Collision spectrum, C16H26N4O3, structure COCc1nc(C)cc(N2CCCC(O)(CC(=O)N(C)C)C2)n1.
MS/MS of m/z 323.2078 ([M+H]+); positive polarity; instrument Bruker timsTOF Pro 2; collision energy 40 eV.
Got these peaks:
72.045  0.03 C3H6NO+
98.060  0.12 C5H8NO+
107.061  0.10 C6H7N2+
152.107  0.04 C9H14NO+
166.098  0.07 C8H12N3O+
167.118  0.04 C9H15N2O+
200.119  0.04 C12H14N3+
201.126  0.06
204.114  0.09 C11H14N3O+
228.113  0.03 C13H14N3O+
232.145  0.16 C13H18N3O+
234.159  0.03 C13H20N3O+
236.140  1.00 C12H18N3O2+
260.140  0.19 C14H18N3O2+
305.198  0.08 C16H25N4O2+
323.208  0.03 C16H27N4O3+
Ion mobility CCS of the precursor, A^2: 179.6
